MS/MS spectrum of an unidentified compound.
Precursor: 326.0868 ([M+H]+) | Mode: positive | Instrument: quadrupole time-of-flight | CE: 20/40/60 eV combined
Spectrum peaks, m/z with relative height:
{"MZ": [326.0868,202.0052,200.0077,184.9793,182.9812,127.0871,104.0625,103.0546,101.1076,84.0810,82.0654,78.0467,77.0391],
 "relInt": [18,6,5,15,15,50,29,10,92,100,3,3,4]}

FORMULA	C14H20BrN3O
SMILES	CC(NC(=O)NC1CCNCC1)c1ccccc1Br
